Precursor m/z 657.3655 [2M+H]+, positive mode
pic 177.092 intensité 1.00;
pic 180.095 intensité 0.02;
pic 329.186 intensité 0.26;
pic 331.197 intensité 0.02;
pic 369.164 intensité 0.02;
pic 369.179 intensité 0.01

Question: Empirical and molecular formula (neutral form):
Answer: C19H24N2O3
Question: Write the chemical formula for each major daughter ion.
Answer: 329.186 C19H25N2O3+; 177.092 C11H13O2+
Question: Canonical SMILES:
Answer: COc1cc(CNCc2noc3c2CCCC3)c2c(c1)CC(C)O2
Question: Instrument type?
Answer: Bruker timsTOF Pro 2
Question: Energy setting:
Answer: 40 eV
Question: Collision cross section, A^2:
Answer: 253.5
